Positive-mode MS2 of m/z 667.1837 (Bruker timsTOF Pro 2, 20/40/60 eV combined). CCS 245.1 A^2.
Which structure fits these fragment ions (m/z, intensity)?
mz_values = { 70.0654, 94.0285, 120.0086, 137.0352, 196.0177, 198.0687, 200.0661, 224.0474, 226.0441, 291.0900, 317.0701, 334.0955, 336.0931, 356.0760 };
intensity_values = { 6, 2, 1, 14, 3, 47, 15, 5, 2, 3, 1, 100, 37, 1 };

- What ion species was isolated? [2M+H]+
- Which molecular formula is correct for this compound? C16H16ClN3O3
- Which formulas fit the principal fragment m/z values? 334.0955 C16H17ClN3O3+, 224.0474 C11H11ClNO2+, 198.0687 C10H13ClNO+, 137.0352 C6H5N2O2+, 70.0654 C4H8N+
- Can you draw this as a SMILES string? C(N)(=O)c1c[nH]c(C(=O)N2CCC(Oc3cccc(Cl)c3)C2)c1
